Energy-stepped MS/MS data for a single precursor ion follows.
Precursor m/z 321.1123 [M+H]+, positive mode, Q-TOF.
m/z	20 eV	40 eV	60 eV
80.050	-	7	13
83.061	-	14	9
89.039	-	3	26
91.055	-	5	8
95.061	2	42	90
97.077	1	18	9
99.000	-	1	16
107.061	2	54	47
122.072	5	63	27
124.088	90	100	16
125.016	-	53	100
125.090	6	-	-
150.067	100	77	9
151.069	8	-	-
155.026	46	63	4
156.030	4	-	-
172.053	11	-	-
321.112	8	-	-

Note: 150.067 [C7H8N3O+] is the top peak at low CE, replaced by 125.016 [C7H6Cl+] once the energy is high.
MS2 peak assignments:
172.053 C8H11ClNO+; 155.026 C8H8ClO+; 150.067 C7H8N3O+; 125.016 C7H6Cl+; 124.088 C6H10N3+; 122.072 C6H8N3+; 107.061 C6H7N2+; 99.000 C5H4Cl+
From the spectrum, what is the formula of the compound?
C15H17ClN4O2
Structural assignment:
Cc1nccc(CNC(=O)NCc2c(Cl)cccc2OC)n1
State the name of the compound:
3-[(2-chloro-6-methoxyphenyl)methyl]-1-[(2-methylpyrimidin-4-yl)methyl]urea
